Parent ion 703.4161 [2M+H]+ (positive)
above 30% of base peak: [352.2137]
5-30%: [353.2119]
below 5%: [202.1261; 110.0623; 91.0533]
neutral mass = 351.2059
formula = C20H25N5O
fragments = 352.2137 C20H26N5O+
smiles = CC(C)n1cc(C#N)c(NC(=O)C2CCCN(Cc3ccccc3)C2)n1
instrument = Bruker timsTOF Pro 2
collision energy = 40 eV
ccs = 272.8
